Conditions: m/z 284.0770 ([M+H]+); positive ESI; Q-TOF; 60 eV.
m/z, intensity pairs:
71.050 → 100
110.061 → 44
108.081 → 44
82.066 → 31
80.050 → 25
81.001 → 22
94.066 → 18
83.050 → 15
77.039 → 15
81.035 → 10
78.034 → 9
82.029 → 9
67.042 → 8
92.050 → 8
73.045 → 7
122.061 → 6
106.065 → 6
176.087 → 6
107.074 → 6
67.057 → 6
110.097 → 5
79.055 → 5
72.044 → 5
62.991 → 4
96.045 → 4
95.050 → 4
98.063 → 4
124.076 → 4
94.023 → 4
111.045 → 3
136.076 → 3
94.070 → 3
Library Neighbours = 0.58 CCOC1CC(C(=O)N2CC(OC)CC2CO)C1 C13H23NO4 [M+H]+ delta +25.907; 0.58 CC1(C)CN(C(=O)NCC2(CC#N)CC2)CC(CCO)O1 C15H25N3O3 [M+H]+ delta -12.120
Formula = C10H15F2NO4S
Smiles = C1CCC1(C(=O)N1CC(OC(F)F)C1)S(C)(=O)=O
Name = 3-(difluoromethoxy)-1-(1-methanesulfonylcyclobutanecarbonyl)azetidine
